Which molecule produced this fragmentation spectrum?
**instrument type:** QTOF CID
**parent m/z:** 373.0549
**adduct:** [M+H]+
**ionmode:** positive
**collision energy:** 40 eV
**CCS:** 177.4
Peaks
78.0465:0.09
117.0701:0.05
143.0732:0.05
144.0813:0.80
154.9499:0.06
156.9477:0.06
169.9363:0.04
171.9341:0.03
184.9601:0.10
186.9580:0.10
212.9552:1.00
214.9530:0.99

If [M+H]+ is correct, the neutral compound is 373.0549 - 1.0073 = 372.0476 Da.
Allowing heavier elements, C18H17BrN2O2 fits at +0.8 ppm (RDBE 11).
Product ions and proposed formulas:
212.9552 C8H6BrO2+, loss of C10H12N2
184.9601 C7H6BrO+, loss of C11H12N2O
169.9363 C6H3BrO+, loss of C12H15N2O
154.9499 C6H4Br+, loss of C12H14N2O2
144.0813 C10H10N+, loss of C8H8BrNO2
143.0732 C10H9N+, loss of C8H9BrNO2
78.0465 C6H6+, loss of C12H12BrN2O2
The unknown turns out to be 3-bromo-N-[2-(1H-indol-3-yl)ethyl]-4-methoxybenzamide; its formula is C18H17BrN2O2 and its SMILES is COc1ccc(C(=O)NCCc2c[nH]c3ccccc23)cc1Br.
